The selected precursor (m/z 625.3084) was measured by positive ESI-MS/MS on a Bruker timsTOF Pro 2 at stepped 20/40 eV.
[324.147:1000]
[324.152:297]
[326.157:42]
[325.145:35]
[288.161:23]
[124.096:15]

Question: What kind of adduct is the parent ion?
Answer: [2M+Na]+
Question: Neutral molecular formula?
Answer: C17H20FN3O
Question: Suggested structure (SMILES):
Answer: Fc1cccc(Cn2nc(C)c(C3CCCC(=O)N3)c2C)c1
Question: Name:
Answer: 6-{1-[(3-fluorophenyl)methyl]-3,5-dimethyl-1H-pyrazol-4-yl}piperidin-2-one
